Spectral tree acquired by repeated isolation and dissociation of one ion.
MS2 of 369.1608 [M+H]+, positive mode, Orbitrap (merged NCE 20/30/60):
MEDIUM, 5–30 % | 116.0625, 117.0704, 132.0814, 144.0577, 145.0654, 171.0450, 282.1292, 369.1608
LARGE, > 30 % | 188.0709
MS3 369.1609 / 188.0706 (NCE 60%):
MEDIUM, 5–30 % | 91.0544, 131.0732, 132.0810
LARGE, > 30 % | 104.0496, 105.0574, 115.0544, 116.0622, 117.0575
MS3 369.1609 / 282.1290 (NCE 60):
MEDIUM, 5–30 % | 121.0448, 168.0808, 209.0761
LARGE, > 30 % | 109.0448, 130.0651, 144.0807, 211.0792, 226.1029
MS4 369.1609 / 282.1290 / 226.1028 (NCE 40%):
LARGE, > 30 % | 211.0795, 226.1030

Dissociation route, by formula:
C21H22FN2O3+, minus C10H12FNO gives C11H10NO2+
C21H22FN2O3+, minus C3H5NO2 gives C18H17FNO+, minus C3H4O gives C15H13FN+
{"formula": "C21H21FN2O3", "smiles": "N1(C(=O)c2ccc3c(c2)CCCC(=O)N3)CCOC(c2ccc(F)cc2)C1", "name": "7-[2-(4-fluorophenyl)morpholine-4-carbonyl]-2,3,4,5-tetrahydro-1H-1-benzazepin-2-one"}
